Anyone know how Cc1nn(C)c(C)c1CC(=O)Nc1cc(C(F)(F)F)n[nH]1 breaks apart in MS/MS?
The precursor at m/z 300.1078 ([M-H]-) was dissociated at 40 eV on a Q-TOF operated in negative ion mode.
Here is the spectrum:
mass/charge = 150.0282 82.0093 102.0157 176.0068 130.0213 81.0013
Height = 100.0 17.3 9.5 9.0 7.0 2.3
Ion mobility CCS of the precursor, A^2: 177.5
